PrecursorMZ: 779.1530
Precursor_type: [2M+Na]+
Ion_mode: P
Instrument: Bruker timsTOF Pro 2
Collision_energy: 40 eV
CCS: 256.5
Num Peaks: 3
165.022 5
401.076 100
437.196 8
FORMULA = C18H13F3N2O4
